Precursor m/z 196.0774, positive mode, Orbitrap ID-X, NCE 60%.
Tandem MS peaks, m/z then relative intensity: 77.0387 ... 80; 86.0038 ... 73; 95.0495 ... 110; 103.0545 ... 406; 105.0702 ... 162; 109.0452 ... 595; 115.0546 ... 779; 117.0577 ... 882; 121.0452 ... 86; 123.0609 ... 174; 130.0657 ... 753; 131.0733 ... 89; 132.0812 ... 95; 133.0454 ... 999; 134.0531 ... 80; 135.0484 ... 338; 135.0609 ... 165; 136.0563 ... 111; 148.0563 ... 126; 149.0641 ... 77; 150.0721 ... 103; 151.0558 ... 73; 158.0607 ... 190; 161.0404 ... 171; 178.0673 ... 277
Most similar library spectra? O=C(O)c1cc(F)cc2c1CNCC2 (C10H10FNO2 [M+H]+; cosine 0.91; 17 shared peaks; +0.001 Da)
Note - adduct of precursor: [M+H]+
Candidate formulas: C10H10FNO2 (+2.9 ppm), C7H11F2NO3 (-3.0 ppm)
Top-ranked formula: C10H10FNO2
Product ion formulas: 133.0454 C9H6F+, 117.0577 C8H7N+, 115.0546 C9H7+
Structurally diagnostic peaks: 109.0452 = fluorobenzyl
Canonical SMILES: O=C(O)c1ccc(F)c2c1CNCC2
